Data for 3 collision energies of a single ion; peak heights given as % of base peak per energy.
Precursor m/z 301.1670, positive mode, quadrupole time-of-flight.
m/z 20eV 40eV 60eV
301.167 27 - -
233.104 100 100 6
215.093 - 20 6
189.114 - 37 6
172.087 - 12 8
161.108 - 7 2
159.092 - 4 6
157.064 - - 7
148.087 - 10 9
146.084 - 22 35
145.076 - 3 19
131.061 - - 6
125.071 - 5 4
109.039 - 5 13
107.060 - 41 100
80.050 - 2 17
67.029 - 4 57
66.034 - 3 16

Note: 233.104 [C11H13N4O2+] is the top peak at low CE, replaced by 107.060 [C6H7N2+] once the energy is high.
{"adduct": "[M+H]+", "fragments": "233.104 C11H13N4O2+; 215.093 C11H11N4O+; 189.114 C10H13N4+; 172.087 C10H10N3+; 146.084 C9H10N2+; 145.076 C9H9N2+; 109.039 C5H5N2O+; 107.060 C6H7N2+", "formula": "C16H20N4O2", "smiles": "Cc1cc(C)nc(-n2cc(C(=O)OC3CCCC3)c(C)n2)n1"}
